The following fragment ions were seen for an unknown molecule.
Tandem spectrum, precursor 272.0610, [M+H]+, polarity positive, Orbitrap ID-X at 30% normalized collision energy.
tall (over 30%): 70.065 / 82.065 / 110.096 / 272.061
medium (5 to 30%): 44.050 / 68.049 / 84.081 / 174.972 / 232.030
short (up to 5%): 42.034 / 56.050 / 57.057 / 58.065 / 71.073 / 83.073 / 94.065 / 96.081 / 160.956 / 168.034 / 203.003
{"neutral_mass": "271.0531", "precursor_ion": "C13H16Cl2NO+", "fragments": "110.096 C7H12N+; 82.065 C5H8N+; 70.065 C4H8N+", "formula": "C13H15Cl2NO", "rdbe": "6", "class": "Benzenoids > Benzene and substituted derivatives > Halobenzenes", "groups": "tertiary amine, benzene ring, aryl chloride, alkyne", "smiles": "C#CCN(C)CCCOc1ccc(Cl)cc1Cl", "name": "Clorgiline"}
